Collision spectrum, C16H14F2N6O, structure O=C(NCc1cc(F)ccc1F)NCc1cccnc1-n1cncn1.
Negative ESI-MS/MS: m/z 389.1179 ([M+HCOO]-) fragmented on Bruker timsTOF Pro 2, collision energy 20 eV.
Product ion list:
# DOMINANT (above 30% of base peak)
68.025 [C2H2N3-], 343.112 [C16H13F2N6O-]
# INTERMEDIATE (5-30%)
134.040 [C8H5FN-], 323.107 [C16H12FN6O-], 353.095
# MINOR (below 5%)
130.050, 147.069, 199.075
